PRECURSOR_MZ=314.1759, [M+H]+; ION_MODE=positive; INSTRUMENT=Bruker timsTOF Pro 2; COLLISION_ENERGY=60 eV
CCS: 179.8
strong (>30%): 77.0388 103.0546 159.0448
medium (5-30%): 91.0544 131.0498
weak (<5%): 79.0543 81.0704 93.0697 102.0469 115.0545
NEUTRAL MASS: 313.1678
PRECURSOR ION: C19H24NO3+
FRAGMENTS: 159.0448 C10H7O2+; 103.0546 C8H7+; 77.0388 C6H5+
DIAGNOSTIC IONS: 77.0388 = phenyl
FORMULA: C19H23NO3
RDBE: 9
GROUPS: amide; benzene ring; pyrrolidine; furan
SMILES: CCOC1CC2(CCN(C(=O)c3c(C)oc4ccccc34)C2)C1
NAME: 2-ethoxy-6-(2-methyl-1-benzofuran-3-carbonyl)-6-azaspiro[3.4]octane
